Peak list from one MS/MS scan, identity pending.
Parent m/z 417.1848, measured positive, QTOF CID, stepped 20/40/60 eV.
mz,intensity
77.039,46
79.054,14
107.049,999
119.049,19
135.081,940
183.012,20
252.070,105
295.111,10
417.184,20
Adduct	[M+H]+
Formula	C22H28N2O4S
Smiles	CCOc1ccc(CN(C)C(=O)c2cc(S(=O)(=O)N3CCCC3)ccc2C)cc1
